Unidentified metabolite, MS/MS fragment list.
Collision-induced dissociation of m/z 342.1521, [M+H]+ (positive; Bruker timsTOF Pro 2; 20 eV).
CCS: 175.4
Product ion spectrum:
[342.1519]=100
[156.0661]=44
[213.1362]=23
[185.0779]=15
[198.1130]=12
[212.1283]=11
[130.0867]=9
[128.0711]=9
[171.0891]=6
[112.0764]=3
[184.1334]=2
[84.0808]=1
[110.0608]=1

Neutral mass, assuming [M+H]+: 342.1521 - 1.0073 = 341.1448 Da.
formula_candidates=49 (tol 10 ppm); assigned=C17H21F2NO4; error=+2.8 ppm; rdbe=7
Explained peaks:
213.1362 C11H19NO3+, loss of C6H3F2O
212.1283 C11H18NO3+, loss of C6H4F2O
198.1130 C10H16NO3+, loss of C7H6F2O
185.0779 C10H11F2O+, loss of C7H11NO3
171.0891 C8H13NO3+, loss of C9H9F2O
130.0867 C6H12NO2+, loss of C11H10F2O2
128.0711 C6H10NO2+, loss of C11H12F2O2
This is 1-[2-(2,4-difluorophenoxy)-3-methylbutanoyl]piperidine-4-carboxylic acid (C17H21F2NO4): CC(C)C(Oc1ccc(F)cc1F)C(=O)N1CCC(C(=O)O)CC1
